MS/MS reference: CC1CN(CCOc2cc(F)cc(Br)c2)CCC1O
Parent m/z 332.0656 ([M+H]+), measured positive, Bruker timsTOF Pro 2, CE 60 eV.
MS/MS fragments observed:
tall (30-100%): 82.066,109.046,96.082,110.098. medium (5-30%): 138.049,137.041,94.066. short (0-5%): 81.059,68.050,80.050,118.042,124.112.
Collision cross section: 170.4
